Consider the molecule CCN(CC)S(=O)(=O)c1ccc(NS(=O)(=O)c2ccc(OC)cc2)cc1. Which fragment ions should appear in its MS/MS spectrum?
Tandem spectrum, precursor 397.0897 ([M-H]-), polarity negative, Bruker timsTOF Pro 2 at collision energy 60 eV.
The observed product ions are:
> 261.048 | 100%
> 260.040 | 26% C13H10NO3S-
> 232.044 | 27% C12H10NO2S-
> 231.036 | 43%
> 198.057 | 35%
> 196.077 | 66%
> 182.061 | 95%
> 181.054 | 91%
> 171.012 | 28% C7H7O3S-
> 155.989 | 11% C6H4O3S-
> 154.067 | 9%
> 105.035 | 11% C7H5O-
